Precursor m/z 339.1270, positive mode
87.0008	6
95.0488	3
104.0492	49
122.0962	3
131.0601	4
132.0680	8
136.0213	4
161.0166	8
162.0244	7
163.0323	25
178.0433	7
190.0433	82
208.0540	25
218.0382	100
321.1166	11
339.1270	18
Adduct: [M+H]+
Formula: C18H18N4OS
Fragments: 321.1166 C18H17N4S+, 218.0382 C10H8N3OS+, 190.0433 C9H8N3S+, 178.0433 C8H8N3S+, 161.0166 C8H5N2S+, 122.0962 C8H12N+, 104.0492 C7H6N+
Smiles: Cc1ccc(NC(=O)CSc2ncn(-c3ccccc3)n2)c(C)c1
Name: N-(2,4-dimethylphenyl)-2-[(1-phenyl-1H-1,2,4-triazol-3-yl)sulfanyl]acetamide
Instrument: Orbitrap ID-X
Collision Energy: stepped or merged NCE 15/20/30/60
